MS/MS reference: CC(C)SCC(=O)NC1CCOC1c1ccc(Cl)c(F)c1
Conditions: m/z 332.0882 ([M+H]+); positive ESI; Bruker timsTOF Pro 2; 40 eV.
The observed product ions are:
30-100% | 143.0065 [C7H5ClF+],146.0534 [C10H7F+],163.0797,186.0487 [C9H10ClFN+],198.0485 [C10H10ClFN+],216.0594 [C10H12ClFNO+]
5-30% | 181.0222 [C10H7ClF+],199.0408
Ion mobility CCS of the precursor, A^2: 176.6
